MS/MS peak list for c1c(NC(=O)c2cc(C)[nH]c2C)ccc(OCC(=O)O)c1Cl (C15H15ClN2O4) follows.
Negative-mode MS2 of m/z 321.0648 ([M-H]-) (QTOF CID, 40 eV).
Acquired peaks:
strong (>30%): 167.9852 [C7H3ClNO2-]
medium (5-30%): 94.0664 [C6H8N-] 263.0599 [C13H12ClN2O2-] 142.0058 [C6H5ClNO-] 140.9976
Collision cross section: 164.4
